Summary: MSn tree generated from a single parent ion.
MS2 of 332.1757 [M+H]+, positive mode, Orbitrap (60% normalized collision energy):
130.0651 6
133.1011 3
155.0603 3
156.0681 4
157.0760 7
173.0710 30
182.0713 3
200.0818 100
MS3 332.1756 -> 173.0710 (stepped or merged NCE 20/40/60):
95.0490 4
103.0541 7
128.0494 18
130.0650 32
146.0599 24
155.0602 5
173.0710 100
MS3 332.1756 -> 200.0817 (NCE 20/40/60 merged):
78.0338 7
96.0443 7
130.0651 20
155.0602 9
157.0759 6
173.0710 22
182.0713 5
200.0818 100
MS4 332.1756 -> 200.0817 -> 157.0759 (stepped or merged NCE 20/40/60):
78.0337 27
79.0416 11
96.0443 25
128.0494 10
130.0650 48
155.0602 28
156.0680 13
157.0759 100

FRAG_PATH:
C21H22N3O+ -(C10H12)-> C11H10N3O+ -(CHNO)-> C10H9N2+
What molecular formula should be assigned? C21H21N3O
Structural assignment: c1(C)cc(C)ccc1C(C)NC(=O)c1ccc(-c2cccnc2)nc1
